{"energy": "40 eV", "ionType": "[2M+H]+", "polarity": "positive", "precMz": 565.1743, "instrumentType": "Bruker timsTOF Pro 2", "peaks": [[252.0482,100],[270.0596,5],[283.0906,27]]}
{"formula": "C16H14N2OS", "groups": "amide; nitrile; thioether; benzene ring", "smiles": "CNC(=O)c1cccc(CSc2cccc(C#N)c2)c1", "name": "3-{[(3-cyanophenyl)sulfanyl]methyl}-N-methylbenzamide"}
